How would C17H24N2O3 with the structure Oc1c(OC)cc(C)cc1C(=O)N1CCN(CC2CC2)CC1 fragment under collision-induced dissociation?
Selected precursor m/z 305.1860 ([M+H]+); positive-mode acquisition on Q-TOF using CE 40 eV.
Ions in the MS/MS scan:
m/z 81.070 (I=0.06) C6H9+;
m/z 91.054 (I=0.05) C7H7+;
m/z 107.050 (I=0.07) C7H7O+;
m/z 122.037 (I=0.09) C7H6O2+;
m/z 137.060 (I=0.04) C8H9O2+;
m/z 141.139 (I=0.11) C8H17N2+;
m/z 150.032 (I=0.08) C8H6O3+;
m/z 165.055 (I=1.00) C9H9O3+
